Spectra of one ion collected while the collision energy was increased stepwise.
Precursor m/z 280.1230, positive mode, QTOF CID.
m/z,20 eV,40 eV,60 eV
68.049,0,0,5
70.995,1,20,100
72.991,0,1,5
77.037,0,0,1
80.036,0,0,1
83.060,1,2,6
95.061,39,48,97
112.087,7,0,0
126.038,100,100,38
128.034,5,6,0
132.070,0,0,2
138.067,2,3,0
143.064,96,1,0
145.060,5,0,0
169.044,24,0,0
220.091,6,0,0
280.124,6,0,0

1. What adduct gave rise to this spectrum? [M+H]+
2. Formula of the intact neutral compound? C12H17N5OS
3. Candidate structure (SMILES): CCc1nc(CNC(=O)NCc2ccnn2C)cs1
